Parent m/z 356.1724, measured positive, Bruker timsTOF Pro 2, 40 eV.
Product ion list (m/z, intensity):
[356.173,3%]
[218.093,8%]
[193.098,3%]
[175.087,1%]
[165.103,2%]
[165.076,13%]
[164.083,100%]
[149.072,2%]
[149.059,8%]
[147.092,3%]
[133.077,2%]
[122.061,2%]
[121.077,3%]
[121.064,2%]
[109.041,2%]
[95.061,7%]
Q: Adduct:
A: [M+H]+
Q: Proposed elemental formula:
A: C18H21N5O3
Q: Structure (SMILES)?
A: COc1cc(-c2noc(C3CCCOC3c3ccnn3C)n2)cnc1C
